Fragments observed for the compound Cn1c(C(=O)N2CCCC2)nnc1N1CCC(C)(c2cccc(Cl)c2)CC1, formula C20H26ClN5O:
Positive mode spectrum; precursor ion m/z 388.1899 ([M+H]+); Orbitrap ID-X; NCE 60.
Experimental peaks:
"Product m/z","Rel. Int."
"55.054","1000"
"70.065","281"
"98.060","951"
"125.015","411"
"139.031","261"
"151.031","211"
"164.026","160"
"179.062","295"
"208.120","536"
"233.084","285"
"388.190","178"
